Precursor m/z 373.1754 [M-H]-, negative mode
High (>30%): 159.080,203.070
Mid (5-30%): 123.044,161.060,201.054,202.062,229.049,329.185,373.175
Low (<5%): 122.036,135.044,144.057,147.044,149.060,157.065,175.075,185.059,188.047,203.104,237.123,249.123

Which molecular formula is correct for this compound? C20H26N2O5. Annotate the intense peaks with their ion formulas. 229.049 C13H9O4-; 203.070 C12H11O3-; 159.080 C11H11O-. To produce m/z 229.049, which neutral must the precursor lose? C7H16N2O. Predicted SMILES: Cc1c(CC(=O)NCCCN2CCOCC2)c(=O)oc2c(C)c(O)ccc12. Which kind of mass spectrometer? Orbitrap ID-X. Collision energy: NCE 45.
